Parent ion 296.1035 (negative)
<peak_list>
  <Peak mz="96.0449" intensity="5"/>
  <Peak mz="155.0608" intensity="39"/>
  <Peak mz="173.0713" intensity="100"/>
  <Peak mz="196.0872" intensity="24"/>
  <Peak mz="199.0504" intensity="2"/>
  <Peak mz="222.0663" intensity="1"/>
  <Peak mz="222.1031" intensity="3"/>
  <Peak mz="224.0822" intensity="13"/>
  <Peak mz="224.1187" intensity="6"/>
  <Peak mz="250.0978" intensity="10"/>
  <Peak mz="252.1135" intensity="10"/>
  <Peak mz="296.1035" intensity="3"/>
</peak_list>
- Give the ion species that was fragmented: [M-H]-
- Candidate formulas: C16H15N3O3 (-1.9 ppm), C16H18ClF2N (+4.0 ppm), C9H21ClN5O2P (-4.6 ppm); 16 CHNOPSFCl formulas within 5 ppm
- Identify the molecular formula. C16H15N3O3
- Assign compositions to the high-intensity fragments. 224.0822 C13H10N3O-, 196.0872 C12H10N3-, 155.0608 C10H7N2-
- Putative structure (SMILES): O=C(O)C1CCCN1C(=O)c1ccc(-c2cncnc2)cc1
- MS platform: Orbitrap ID-X
- CE: 30% (normalized)
